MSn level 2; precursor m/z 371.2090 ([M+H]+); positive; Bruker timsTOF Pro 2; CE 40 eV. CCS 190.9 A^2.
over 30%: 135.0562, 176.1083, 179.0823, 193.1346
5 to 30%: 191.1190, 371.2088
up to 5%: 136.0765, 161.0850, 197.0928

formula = C20H26N4O3
smiles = COc1ccc(C2CCN(C(=O)c3n[nH]c4c3CC(C)OC4C)CC2)nc1
